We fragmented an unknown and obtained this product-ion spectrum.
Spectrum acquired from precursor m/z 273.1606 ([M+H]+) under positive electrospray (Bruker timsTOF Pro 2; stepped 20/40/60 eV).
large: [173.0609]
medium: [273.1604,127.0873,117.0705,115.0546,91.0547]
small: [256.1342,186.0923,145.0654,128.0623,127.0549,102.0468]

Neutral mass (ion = [M+H]+): 273.1606 - 1.0073 = 272.1533 Da.
Within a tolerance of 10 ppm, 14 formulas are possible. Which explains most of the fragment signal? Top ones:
C11H23F3N2S -0.3 ppm, 54%
C9H20N8S +0.6 ppm, 72%
C8H22ClFN6O +2.1 ppm, 54%
C7H22FN6O2P +2.7 ppm, 79%
C16H20N2O2 +3.1 ppm, 100%
The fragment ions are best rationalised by C16H20N2O2 (delta +3.1 ppm, RDBE 8).
The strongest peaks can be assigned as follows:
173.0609 C11H9O2+, loss of C5H12N2
127.0873 C6H11N2O+, loss of C10H10O
117.0705 C9H9+, loss of C7H12N2O2
115.0546 C9H7+, loss of C7H14N2O2
Matched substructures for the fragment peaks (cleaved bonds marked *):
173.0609 *C(=O)c1oc2c(C)cccc2c1C
127.0873 *C(=O)N1CCC(CN)C1
Name: 1-[1-(3,7-dimethyl-1-benzofuran-2-carbonyl)pyrrolidin-3-yl]methanamine; Formula: C16H20N2O2; SMILES: Cc1c(C(=O)N2CCC(CN)C2)oc2c(C)cccc12
